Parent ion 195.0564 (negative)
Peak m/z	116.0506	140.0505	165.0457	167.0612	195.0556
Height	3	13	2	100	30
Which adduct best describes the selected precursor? [M-H]-. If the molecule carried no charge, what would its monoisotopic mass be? 196.0637. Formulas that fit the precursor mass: C12H8N2O (+0.1 ppm), C4H10ClFN6 (-1.4 ppm). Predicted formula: C12H8N2O. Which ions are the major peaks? 167.0612 C11H7N2-. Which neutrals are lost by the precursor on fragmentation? CO (carbon monoxide) to 167.0612. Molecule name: 9H-pyrido[3,4-b]indole-1-carbaldehyde. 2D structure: O=Cc1nccc2c1[nH]c1ccccc12. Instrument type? Orbitrap ID-X, MSn scans merged into one pseudo-MS2. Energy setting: merged NCE 20/40/45/60.
